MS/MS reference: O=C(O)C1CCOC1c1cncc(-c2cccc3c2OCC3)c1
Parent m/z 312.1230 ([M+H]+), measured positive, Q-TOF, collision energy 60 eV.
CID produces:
152.0625 = 27 C12H8+, 153.0694 = 28, 167.0759 = 27, 168.0814 = 23 C12H10N+, 194.0963 = 31 C14H12N+,
196.0761 = 28 C13H10NO+, 198.0915 = 54 C13H12NO+, 210.0915 = 43 C14H12NO+, 211.0987 = 41, 224.1075 = 37 C15H14NO+,
226.0869 = 100 C14H12NO2+, 236.1074 = 38 C16H14NO+, 238.1229 = 23 C16H16NO+, 268.0968 = 27 C16H14NO3+
CCS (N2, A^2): 175.6
